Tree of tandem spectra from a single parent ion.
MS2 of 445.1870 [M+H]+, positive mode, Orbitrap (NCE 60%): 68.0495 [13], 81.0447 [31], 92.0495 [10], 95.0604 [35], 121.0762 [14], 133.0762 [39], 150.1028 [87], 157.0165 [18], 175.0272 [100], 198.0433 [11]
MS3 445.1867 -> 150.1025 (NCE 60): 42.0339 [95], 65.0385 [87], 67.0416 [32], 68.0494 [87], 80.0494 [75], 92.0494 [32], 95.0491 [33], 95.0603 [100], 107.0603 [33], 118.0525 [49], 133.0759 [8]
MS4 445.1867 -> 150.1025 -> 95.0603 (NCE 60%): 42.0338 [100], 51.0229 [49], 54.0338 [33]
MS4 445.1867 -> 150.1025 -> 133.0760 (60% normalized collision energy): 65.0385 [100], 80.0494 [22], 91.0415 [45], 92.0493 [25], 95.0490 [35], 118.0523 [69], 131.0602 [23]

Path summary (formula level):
C20H26ClN8O2+ -(C12H14ClN5O2)-> C8H12N3+ -(C3H5N)-> C5H7N2+
C20H26ClN8O2+ -(C12H14ClN5O2)-> C8H12N3+ -(H3N)-> C8H9N2+
Question: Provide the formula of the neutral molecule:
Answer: C20H25ClN8O2
Question: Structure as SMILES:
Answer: CCc1n[nH]c(C(=O)N2CC(NC(=O)CCc3cn[nH]c3)C(c3cnn(C)c3)C2)c1Cl
